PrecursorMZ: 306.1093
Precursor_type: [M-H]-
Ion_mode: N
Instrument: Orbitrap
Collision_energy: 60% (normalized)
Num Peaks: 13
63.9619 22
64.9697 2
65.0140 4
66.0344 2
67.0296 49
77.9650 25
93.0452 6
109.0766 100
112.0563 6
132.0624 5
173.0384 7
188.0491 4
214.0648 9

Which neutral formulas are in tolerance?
C12H19F2N3O2S (-0.1 ppm), C7H20ClF2N7S (+2.7 ppm), C15H21N3S2 (-3.6 ppm); 18 CHNOPSFCl formulas within 5 ppm
Molecular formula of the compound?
C12H19F2N3O2S
Neutral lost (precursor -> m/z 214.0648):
C4H6F2
Predicted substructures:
sulfonamide; pyrazole
Tentative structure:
CC(C)n1cc(S(=O)(=O)NC2CCC(F)(F)CC2)cn1
Identify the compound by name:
N-(4,4-difluorocyclohexyl)-1-(propan-2-yl)-1H-pyrazole-4-sulfonamide
